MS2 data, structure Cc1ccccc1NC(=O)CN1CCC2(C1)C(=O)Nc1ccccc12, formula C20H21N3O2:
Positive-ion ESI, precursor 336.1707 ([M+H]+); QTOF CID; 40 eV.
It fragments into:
154.0661:10 158.0601:7 160.0759:6 163.0393:5 172.0766:62 201.1030:100
CCS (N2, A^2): 184.4
